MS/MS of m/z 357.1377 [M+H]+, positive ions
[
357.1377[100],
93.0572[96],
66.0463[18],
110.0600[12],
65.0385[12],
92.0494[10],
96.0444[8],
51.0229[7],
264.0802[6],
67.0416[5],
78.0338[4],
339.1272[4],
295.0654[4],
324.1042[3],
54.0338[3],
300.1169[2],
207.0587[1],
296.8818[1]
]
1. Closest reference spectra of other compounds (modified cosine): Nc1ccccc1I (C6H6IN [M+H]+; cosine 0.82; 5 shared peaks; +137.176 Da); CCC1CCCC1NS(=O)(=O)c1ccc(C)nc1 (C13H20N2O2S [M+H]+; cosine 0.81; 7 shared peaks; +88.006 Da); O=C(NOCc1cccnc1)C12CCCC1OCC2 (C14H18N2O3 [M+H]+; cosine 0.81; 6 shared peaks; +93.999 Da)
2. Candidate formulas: C10H21F5N4O2S (-0.3 ppm), C18H20N4O2S (-0.8 ppm), C18H26ClO3P (-1.1 ppm), C19H26Cl2O2 (-1.6 ppm), C18H17F5N2 (-2.2 ppm); 39 CHNOPSFCl formulas within 5 ppm
3. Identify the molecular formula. C18H20N4O2S
4. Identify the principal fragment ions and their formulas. 339.1272 C18H19N4OS+; 264.0802 C12H14N3O2S+; 93.0572 C6H7N+; 92.0494 C6H6N+; 78.0338 C5H4N+
5. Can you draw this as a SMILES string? CCCc1cnc2c(c1SCc1ccccn1)c(=O)n(C)c(=O)n2C
6. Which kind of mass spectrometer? Orbitrap ID-X, MSn scans merged into one pseudo-MS2
7. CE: NCE 20/40/45/60 merged
